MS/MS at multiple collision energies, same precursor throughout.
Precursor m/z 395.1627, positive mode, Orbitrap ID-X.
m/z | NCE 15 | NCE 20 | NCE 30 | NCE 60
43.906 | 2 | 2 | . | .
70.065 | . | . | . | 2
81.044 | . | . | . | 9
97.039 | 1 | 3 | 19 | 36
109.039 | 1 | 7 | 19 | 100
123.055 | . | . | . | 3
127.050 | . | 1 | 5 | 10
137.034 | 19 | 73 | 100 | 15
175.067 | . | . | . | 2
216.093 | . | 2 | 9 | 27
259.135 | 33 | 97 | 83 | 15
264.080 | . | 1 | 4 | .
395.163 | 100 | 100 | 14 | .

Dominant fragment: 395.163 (C20H20FN6O2+) at low energy, 109.039 (C5H5N2O+) at high energy.
{"adduct": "[M+H]+", "fragments": "259.135 C14H16FN4+; 216.093 C12H11FN3+; 137.034 C6H5N2O2+; 109.039 C5H5N2O+; 97.039 C4H5N2O+", "formula": "C20H19FN6O2", "smiles": "O=C(Cn1ncccc1=O)N1CCN(c2ncnc(-c3ccccc3)c2F)CC1"}
